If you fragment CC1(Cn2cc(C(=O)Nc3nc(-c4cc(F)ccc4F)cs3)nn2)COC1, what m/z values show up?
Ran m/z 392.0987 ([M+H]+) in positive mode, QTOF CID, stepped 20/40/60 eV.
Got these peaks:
114.0923 0.270 / 127.0363 0.244 / 170.0006 0.164 / 213.0303 0.505 / 225.0304 0.525 / 237.0306 0.250 / 239.0097 0.648 / 292.0356 0.276 / 294.0522 0.170 / 334.0831 0.596 / 364.0933 0.975 / 392.0997 1.000
Collision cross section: 194.6
